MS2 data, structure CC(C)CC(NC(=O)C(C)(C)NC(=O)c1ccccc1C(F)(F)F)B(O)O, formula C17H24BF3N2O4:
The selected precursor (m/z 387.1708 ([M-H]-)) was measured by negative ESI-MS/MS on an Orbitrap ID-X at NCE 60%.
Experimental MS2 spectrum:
**dominant (30-100%)** 42.9993
**intermediate (5-30%)** 113.0776; 145.0267
**minor (0-5%)** 41.9982; 68.9953; 180.1199
